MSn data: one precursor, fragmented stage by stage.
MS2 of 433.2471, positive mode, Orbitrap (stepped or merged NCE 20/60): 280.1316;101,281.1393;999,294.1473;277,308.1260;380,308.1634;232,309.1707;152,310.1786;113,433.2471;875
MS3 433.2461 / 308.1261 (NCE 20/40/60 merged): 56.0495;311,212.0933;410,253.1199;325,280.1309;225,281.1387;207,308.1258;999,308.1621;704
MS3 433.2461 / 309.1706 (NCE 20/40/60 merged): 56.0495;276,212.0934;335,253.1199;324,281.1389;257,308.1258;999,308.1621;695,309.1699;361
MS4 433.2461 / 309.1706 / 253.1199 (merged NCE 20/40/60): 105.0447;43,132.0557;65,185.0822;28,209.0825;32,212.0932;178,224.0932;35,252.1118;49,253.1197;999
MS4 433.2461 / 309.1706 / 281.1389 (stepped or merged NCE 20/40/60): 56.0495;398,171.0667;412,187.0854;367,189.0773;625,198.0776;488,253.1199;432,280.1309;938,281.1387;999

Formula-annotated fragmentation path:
C23H29N8O+, minus C8H15N gives C15H14N7O+
- PRECURSOR_TYPE: [M+H]+
- Write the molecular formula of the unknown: C23H28N8O
- Structure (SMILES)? CCn1c(C(=O)N(C2CC2)C2CC2)cc2c3c(ncn3C)c(Nc3cc(C)n(C)n3)nc21
